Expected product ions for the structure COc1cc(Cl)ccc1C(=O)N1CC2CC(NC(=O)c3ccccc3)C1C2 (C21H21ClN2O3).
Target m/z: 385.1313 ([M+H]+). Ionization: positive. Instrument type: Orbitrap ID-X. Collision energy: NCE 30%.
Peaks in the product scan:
30-100%: 169.0050
5-30%: 186.0315 198.0315 243.1127 264.0785 385.1311
0-5%: 105.0333 122.0599
